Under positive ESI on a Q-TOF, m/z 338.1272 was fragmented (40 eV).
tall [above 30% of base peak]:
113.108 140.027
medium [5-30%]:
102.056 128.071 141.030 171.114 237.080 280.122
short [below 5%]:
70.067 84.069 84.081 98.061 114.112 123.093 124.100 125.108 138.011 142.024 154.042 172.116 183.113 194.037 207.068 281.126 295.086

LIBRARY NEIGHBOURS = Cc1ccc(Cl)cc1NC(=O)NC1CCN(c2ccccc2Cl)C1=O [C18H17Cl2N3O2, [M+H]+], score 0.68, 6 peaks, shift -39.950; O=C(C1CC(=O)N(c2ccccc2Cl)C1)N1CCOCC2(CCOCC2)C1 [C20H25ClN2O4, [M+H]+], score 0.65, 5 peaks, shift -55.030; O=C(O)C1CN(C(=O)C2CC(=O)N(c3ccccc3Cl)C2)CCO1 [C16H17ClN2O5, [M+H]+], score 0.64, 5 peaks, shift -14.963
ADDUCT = [M+H]+
FORMULA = C16H20ClN3O3
PRECURSOR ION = C16H21ClN3O3+
NAME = 1-(2-chlorophenyl)-3-[4-(2-hydroxyacetyl)piperazin-1-yl]pyrrolidin-2-one
SMILES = O=C(CO)N1CCN(C2CCN(c3ccccc3Cl)C2=O)CC1
